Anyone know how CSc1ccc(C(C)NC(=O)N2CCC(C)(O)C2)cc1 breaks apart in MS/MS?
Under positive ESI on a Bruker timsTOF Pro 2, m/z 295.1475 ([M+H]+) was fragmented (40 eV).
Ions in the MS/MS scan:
major, above 30% of base peak | 136.035 [C8H8S+]	151.058 [C9H11S+]
moderate, 5-30% | 84.081 [C5H10N+]	103.054 [C8H7+]	104.062 [C8H8+]	135.027 [C8H7S+]	254.133
minor, below 5% | 82.065 [C5H8N+]	91.054 [C7H7+]	128.070 [C6H10NO2+]	143.064
